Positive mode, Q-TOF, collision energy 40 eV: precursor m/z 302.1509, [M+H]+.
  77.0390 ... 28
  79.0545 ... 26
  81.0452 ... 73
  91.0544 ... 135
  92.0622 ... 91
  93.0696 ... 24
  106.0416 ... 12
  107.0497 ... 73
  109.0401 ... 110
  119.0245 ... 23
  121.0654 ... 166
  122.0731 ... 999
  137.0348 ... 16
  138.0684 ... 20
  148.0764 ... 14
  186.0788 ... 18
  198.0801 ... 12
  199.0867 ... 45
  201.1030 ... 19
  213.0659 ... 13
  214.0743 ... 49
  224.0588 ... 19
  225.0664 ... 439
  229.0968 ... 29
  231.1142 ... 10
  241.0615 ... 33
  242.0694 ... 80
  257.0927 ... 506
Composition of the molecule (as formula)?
C16H19N3O3
What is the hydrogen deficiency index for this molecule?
9
Propose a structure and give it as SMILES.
CCNC(=O)Nc1ccc(Oc2ccc(C)cc2OC)nc1
